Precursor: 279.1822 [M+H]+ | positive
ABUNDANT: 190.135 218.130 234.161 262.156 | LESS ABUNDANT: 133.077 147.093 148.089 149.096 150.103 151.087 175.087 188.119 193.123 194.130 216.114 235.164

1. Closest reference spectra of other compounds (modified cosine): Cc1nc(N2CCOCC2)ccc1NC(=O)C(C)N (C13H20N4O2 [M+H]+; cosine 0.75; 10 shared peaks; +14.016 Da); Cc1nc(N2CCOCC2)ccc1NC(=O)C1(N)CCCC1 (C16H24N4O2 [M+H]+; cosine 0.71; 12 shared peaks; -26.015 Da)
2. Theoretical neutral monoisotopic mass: 278.1743
3. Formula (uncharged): C14H22N4O2
4. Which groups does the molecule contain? amide, primary amine, pyridine, morpholine
5. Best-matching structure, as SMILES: Cc1nc(N2CCOCC2)ccc1NC(=O)C(C)(C)N
6. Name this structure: 2-amino-2-methyl-N-[2-methyl-6-(morpholin-4-yl)pyridin-3-yl]propanamide
7. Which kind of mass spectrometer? Bruker timsTOF Pro 2
8. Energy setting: 40 eV
9. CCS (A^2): 172.0
